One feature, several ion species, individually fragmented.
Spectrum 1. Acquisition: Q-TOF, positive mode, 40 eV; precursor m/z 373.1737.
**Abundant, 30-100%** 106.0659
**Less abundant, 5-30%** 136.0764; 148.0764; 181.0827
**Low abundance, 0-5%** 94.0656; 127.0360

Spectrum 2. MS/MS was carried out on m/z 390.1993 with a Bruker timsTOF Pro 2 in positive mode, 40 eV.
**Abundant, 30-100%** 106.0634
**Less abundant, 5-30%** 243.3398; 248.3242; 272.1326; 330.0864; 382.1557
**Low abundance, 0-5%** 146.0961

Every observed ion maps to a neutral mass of 372.1664 from 373.1737 as [M+H]+; 372.1655 from 390.1993 as [M+NH4]+.
- What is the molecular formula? C21H22F2N2O2
- Main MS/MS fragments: from the [M+H]+ precursor, 181.0827 C11H11F2+; 127.0360 C7H5F2+; 94.0656 C6H8N+
- State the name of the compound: 1-(3,5-difluorophenyl)-N-[(4-acetamidophenyl)methyl]cyclopentane-1-carboxamide
- Structure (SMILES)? CC(=O)Nc1ccc(CNC(=O)C2(c3cc(F)cc(F)c3)CCCC2)cc1
